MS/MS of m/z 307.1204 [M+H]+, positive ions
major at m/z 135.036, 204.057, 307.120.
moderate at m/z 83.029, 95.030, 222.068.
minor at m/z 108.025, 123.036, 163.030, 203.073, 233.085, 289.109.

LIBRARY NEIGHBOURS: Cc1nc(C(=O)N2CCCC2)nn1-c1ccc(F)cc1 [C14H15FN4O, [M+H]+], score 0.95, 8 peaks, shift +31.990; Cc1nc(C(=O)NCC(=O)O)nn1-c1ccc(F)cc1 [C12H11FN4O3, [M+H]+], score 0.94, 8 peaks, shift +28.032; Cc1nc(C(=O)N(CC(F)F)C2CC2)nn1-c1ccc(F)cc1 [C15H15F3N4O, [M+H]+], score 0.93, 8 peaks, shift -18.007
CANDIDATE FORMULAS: C14H15FN4O3 (+1.0 ppm), C11H16F2N4O4 (-2.7 ppm), C11H19ClF4N2O (+3.0 ppm); 46 CHNOPSFCl formulas within 10 ppm
FORMULA: C14H15FN4O3
SMILES: Cc1nc(C(=O)N2CC(O)(CO)C2)nn1-c1ccc(F)cc1
NAME: 1-[1-(4-fluorophenyl)-5-methyl-1H-1,2,4-triazole-3-carbonyl]-3-(hydroxymethyl)azetidin-3-ol
INSTRUMENT: Bruker timsTOF Pro 2
COLLISION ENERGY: 20/40/60 eV combined
CCS: 171.9
